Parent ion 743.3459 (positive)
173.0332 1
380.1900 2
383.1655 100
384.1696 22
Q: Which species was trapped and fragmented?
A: [2M+Na]+
Q: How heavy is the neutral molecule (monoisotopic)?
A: 360.1773
Q: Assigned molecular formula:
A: C16H23F3N4O2
Q: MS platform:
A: Bruker timsTOF Pro 2
Q: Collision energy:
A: 60 eV
Q: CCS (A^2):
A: 267.2
